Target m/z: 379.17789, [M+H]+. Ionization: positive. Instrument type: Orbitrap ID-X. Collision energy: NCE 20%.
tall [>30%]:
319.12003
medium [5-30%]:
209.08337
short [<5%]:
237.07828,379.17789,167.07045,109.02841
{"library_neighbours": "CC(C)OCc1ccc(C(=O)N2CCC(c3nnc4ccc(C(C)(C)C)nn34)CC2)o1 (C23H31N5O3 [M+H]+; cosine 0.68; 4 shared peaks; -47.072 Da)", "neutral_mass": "378.1703", "formula": "C18H23FN4O4", "name": "5-fluoro-6-methyl-2-(4-{5-[(propan-2-yloxy)methyl]furan-2-carbonyl}piperazin-1-yl)-3,4-dihydropyrimidin-4-one", "smiles": "Cc1nc(N2CCN(C(=O)c3ccc(COC(C)C)o3)CC2)[nH]c(=O)c1F"}
